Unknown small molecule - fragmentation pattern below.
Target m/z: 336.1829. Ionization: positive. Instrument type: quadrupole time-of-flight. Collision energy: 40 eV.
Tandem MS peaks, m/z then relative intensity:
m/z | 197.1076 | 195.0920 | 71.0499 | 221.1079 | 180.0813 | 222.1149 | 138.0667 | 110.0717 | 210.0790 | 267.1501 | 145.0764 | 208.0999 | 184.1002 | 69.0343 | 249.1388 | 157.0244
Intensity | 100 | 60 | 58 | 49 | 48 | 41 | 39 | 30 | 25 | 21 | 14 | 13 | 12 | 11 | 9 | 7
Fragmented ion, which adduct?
[M+H]+
Give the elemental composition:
C19H21N5O
Any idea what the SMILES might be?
CN(c1ccccc1)c1ccccc1NC(=O)CCCn1cncn1
